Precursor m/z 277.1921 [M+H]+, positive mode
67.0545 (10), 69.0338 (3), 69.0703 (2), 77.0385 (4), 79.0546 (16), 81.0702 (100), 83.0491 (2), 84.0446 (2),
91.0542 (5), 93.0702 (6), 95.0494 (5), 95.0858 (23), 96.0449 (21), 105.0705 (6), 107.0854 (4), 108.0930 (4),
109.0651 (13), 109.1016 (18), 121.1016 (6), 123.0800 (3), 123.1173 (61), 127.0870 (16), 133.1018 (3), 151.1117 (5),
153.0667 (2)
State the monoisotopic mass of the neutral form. 276.1838
What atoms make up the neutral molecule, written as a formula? C16H24N2O2
Anyone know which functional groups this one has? amide
Tentative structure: CC(C)=CC1C(C(=O)N(C)Cc2cc(C)on2)C1(C)C
Exam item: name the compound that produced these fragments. N,2,2-trimethyl-N-[(5-methyl-1,2-oxazol-3-yl)methyl]-3-(2-methylprop-1-en-1-yl)cyclopropane-1-carboxamide
Instrument: Bruker timsTOF Pro 2
Which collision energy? 40 eV
CCS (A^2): 164.6
